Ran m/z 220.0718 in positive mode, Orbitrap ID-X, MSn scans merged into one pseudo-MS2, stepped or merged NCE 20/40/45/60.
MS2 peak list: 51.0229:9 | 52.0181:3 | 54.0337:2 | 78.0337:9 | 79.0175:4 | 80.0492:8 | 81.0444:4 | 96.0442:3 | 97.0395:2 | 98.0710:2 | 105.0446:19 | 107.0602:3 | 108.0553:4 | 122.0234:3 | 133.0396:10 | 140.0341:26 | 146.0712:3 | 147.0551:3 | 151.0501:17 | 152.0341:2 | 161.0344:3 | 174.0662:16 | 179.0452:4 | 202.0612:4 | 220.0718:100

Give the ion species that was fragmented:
[M+H]+
What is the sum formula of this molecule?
C10H9N3O3
Which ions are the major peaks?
174.0662 C9H8N3O+, 140.0341 C6H6NO3+, 78.0337 C5H4N+
List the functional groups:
carboxylic acid, pyridine, pyrazole
Predicted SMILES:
Cn1cc(-n2cc(C(=O)O)ccc2=O)cn1
